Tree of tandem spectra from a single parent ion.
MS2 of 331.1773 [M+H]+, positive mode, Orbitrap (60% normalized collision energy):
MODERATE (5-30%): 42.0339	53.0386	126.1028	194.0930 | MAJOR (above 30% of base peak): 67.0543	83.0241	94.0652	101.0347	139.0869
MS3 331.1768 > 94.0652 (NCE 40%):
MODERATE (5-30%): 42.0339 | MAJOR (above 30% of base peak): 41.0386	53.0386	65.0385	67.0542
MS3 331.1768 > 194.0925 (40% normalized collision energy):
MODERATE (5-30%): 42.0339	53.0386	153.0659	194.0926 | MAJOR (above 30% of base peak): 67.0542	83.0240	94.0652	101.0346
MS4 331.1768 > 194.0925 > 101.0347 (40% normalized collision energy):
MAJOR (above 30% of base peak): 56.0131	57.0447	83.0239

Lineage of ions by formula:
C17H23N4O3+ -(C11H15N3O3)-> C6H8N+
C17H23N4O3+ -(C8H11NO)-> C9H12N3O2+
- Empirical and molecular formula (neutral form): C17H22N4O3
- Structure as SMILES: CCOc1ccc(NC(=O)N2CCCC(c3nnc(C)o3)C2)cc1
